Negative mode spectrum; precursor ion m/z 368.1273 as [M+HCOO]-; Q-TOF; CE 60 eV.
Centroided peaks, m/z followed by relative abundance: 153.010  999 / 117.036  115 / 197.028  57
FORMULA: C17H22ClNO3
SMILES: C(CC1CCOC(C)C1)NC(=O)C1COc2ccc(Cl)cc21
